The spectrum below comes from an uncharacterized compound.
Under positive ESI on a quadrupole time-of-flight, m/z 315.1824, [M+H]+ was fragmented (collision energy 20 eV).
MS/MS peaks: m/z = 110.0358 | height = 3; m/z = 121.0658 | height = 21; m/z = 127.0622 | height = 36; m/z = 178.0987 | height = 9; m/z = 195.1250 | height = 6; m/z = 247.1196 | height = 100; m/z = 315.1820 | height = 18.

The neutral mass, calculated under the [M+H]+ assumption, is 315.1824 - 1.0073 = 314.1751 Da.
The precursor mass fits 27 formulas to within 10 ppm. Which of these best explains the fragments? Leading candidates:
C14H23FN4O3 -0.9 ppm, 100%
C15H27N2O3P -2.6 ppm, 100%
C17H22N4O2 +2.7 ppm, 100%
C16H27ClN2O2 -3.1 ppm, 100%
Candidate C17H22N4O2 preferred (+2.7 ppm, RDBE 9); candidates such as C14H23FN4O3 achieve the same coverage only with more heteroatom kinds.
Product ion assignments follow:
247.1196 C12H15N4O2+, loss of C5H8
195.1250 C9H15N4O+, loss of C8H8O
178.0987 C9H12N3O+, loss of C8H11NO
127.0622 C4H7N4O+, loss of C13H16O
121.0658 C8H9O+, loss of C9H14N4O
110.0358 C4H4N3O+, loss of C13H19NO
These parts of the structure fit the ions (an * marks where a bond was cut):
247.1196 *n1cc(NC(=O)NC(C)c2cccc(O)c2)cn1
195.1250 *NC(=O)Nc1cnn(C(C)C2CC2)c1
178.0987 *C(=O)Nc1cnn(C(C)C2CC2)c1
127.0622 *NC(=O)Nc1cnn(*)c1
Formula C17H22N4O2 - structure CC(NC(=O)Nc1cnn(C(C)C2CC2)c1)c1cccc(O)c1.
